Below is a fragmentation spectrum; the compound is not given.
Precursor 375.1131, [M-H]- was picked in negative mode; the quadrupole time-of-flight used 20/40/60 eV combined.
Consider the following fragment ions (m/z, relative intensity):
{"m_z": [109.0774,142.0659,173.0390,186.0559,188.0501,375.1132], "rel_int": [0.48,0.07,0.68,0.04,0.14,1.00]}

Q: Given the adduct [M-H]-, what is the neutral mass? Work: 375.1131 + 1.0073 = 376.1204 Da.
formula_candidates=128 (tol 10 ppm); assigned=C17H20N4O4S; error=-0.4 ppm; rdbe=10
Sub-formulas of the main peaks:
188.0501 C6H10N3O2S-, loss of C11H9NO2
186.0559 C11H8NO2-, loss of C6H11N3O2S
173.0390 C6H9N2O2S-, loss of C11H10N2O2
142.0659 C10H8N-, loss of C7H11N3O4S
109.0774 C6H9N2-, loss of C11H10N2O4S
Note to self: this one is Cc1nn(C)c(C)c1S(=O)(=O)NC(Cc1c[nH]c2ccccc12)C(=O)O, C17H20N4O4S.
